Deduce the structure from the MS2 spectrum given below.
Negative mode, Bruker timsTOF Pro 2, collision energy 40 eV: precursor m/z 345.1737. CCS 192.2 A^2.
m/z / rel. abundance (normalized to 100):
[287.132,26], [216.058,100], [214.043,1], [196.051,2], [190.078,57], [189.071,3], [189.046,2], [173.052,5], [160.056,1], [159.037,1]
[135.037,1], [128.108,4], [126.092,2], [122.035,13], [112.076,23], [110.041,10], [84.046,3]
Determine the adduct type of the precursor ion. [M-H]-. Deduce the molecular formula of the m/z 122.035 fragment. C5H4N3O-. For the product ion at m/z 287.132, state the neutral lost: C3H6O. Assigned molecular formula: C18H23FN4O2. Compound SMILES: Cc1cc(NC(=O)N2CCCC2C(C)(C)O)nn1-c1cccc(F)c1. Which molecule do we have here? N-[1-(3-fluorophenyl)-5-methyl-1H-pyrazol-3-yl]-2-(2-hydroxypropan-2-yl)pyrrolidine-1-carboxamide.
